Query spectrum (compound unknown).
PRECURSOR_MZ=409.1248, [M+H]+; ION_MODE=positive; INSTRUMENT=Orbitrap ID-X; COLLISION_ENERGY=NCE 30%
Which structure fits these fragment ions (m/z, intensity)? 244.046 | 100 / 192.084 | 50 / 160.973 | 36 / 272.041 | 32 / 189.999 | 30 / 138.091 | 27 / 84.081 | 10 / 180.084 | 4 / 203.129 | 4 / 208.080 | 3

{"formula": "C19H24N2O4S2", "smiles": "c1cc(NC(=O)C2CCCN(S(=O)(=O)c3ccc(C)s3)C2)cc(C)c1OC"}
